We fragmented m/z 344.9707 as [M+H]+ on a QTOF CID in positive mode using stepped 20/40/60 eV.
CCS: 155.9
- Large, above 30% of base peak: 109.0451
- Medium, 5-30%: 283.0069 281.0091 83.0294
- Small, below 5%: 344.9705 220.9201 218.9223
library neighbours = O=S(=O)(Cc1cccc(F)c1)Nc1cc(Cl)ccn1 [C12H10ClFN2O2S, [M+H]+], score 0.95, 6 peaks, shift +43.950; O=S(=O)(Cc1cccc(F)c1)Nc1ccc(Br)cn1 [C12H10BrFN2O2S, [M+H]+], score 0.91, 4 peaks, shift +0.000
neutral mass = 343.9630
formula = C12H10BrFN2O2S
fragments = 109.0451 C7H6F+
smiles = O=S(=O)(Cc1cccc(F)c1)Nc1ncccc1Br
